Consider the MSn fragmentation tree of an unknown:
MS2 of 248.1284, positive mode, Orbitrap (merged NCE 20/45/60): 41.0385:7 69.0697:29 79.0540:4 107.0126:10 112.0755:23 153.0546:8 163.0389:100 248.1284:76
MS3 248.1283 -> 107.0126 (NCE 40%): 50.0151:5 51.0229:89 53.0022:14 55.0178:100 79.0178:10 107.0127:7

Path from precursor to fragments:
C14H18NO3+ -(C8H15NO)-> C6H3O2+
Note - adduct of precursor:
[M+H]+
Neutral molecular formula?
C14H17NO3
Molecule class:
Organoheterocyclic compounds > Piperidines > N-acylpiperidines
Structure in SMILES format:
O=C(c1ccc2c(c1)OCCO2)N1CCCCC1
